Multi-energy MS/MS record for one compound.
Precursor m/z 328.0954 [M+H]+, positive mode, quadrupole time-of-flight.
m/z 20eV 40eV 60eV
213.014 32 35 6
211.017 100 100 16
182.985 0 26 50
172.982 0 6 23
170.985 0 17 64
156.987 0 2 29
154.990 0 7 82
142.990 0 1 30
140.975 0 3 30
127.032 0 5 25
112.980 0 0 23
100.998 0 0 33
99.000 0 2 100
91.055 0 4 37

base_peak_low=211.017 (C10H8ClO3+); base_peak_high=99.000 (C5H4Cl+)
Product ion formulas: 211.017 C10H8ClO3+; 182.985 C8H4ClO3+; 170.985 C7H4ClO3+; 154.990 C7H4ClO2+; 142.990 C6H4ClO2+; 140.975 C6H2ClO2+; 127.032 C7H8Cl+; 112.980 C5H2ClO+
Molecular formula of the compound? C15H18ClNO5
Predicted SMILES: COC(=O)C(C)(C)NC(=O)c1cc(Cl)c2c(c1)OCCCO2
